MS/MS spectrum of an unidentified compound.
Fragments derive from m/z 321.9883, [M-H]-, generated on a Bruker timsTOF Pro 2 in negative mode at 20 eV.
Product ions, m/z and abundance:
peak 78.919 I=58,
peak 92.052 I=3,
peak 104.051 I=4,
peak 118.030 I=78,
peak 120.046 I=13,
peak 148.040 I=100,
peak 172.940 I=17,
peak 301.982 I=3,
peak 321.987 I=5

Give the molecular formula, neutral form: C14H11BrFNO2
Q: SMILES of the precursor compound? O=C(Nc1cccc(CO)c1)c1c(F)cccc1Br
Name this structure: 2-bromo-6-fluoro-N-[3-(hydroxymethyl)phenyl]benzamide
